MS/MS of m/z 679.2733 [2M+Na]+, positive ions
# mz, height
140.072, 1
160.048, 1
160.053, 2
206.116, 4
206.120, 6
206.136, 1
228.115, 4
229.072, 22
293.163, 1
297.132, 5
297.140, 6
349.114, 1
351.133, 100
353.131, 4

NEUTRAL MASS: 328.1423
FORMULA: C18H20N2O4
SMILES: COc1ccc(C)cc1NC(=O)CNc1cccc2c1OCCO2
INSTRUMENT: Bruker timsTOF Pro 2
COLLISION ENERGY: 60 eV
CCS: 255.7
